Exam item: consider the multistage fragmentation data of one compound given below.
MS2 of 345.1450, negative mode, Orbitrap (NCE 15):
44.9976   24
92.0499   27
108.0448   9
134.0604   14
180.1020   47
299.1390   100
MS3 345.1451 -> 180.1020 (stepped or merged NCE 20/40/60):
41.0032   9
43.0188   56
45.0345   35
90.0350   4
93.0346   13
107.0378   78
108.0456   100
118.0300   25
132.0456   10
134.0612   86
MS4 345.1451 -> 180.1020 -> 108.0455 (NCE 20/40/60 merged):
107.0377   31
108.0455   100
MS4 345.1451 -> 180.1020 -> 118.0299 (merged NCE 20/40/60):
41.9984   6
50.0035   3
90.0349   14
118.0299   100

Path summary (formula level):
C18H21N2O5- -(C8H7NO3)-> C10H14NO2- -(C4H8O)-> C6H6NO-
C18H21N2O5- -(C8H7NO3)-> C10H14NO2- -(C3H10O)-> C7H4NO-
Adduct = [M+HCOO]-
Formula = C17H20N2O3
Smiles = CCOCCOc1ccccc1NC(=O)Nc1ccccc1
